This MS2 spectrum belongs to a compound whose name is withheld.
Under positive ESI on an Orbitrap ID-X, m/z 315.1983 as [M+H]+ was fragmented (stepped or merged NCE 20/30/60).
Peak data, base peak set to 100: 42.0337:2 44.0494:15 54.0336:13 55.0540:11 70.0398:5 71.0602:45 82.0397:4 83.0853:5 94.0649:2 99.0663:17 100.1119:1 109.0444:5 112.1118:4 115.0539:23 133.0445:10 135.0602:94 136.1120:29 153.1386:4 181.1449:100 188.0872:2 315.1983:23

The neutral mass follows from [M+H]+ as 315.1983 - 1.0073 = 314.1910 Da.
A 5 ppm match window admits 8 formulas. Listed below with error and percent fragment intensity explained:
C18H23FN4 +1.1 ppm, 100%
C8H21F3N10 +2.4 ppm, 96%
C15H24F2N4O -2.5 ppm, 91%
C10H27FN6O2S +3.2 ppm, 22%
C17H28ClFN2 -4.7 ppm, 35%
Fragment-based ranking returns C18H23FN4; error = +1.1 ppm, RDBE = 9.
Annotated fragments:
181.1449 C9H17N4+, loss of C9H7F
135.0602 C9H8F+, loss of C9H16N4
115.0539 C9H7+, loss of C9H17FN4
99.0663 C3H7N4+, loss of C15H17F
44.0494 C2H6N+, loss of C16H18FN3
Structural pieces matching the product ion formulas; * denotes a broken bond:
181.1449 *n1cc(CNC2CCCCC2)nn1
135.0602 *C1CCc2c(F)cccc21
115.0539 *c1cccc2c1CCC2*
99.0663 *NCc1cn(*)nn1
The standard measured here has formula C18H23FN4 and structure Fc1cccc2c1CCC2n1cc(CNC2CCCCC2)nn1.
